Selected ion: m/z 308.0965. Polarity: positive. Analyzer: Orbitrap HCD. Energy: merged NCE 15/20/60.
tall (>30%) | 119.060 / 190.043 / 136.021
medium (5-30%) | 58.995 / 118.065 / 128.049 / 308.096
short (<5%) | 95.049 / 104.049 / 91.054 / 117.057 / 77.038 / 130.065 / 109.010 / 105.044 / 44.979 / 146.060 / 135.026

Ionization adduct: [M+H]+. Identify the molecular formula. C16H13N5S. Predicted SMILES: c1ccc(Nc2nnc(Cn3cnc4ccccc43)s2)cc1.
